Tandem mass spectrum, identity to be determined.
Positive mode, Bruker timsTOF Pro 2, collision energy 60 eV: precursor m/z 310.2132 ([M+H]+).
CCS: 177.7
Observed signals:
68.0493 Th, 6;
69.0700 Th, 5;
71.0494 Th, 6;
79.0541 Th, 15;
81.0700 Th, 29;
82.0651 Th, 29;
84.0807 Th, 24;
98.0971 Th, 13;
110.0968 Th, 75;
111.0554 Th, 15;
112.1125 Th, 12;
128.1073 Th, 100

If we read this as [M+H]+, the neutral should be 310.2132 - 1.0073 = 309.2059 Da.
We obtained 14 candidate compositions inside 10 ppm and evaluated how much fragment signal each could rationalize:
C9H27N9OS 0.0 ppm, 85%
C16H27N3O3 +2.2 ppm, 94%
C10H28N7O2P +5.5 ppm, 85%
Fragment-based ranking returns C16H27N3O3; error = +2.2 ppm, RDBE = 5.
Key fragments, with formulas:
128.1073 C7H14NO+, loss of C9H14N2O2
111.0554 C5H7N2O+, loss of C11H21NO2
110.0968 C7H12N+, loss of C9H16N2O3
84.0807 C5H10N+, loss of C11H18N2O3; tetrahydropyridinium (piperidine type)
82.0651 C5H8N+, loss of C11H20N2O3
81.0700 C6H9+, loss of C10H19N3O3
79.0541 C6H7+, loss of C10H21N3O3
Substructures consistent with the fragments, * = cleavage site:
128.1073 *OC1CCN(C(*)C)CC1
110.0968 *C1CCN(C(*)C)CC1
84.0807 *C1CCN(*)CC1
82.0651 *C1CCN(*)CC1
Structure: Cc1cc(NC(=O)C(C)N2CCC(OCC(C)C)CC2)no1 (C16H27N3O3).
The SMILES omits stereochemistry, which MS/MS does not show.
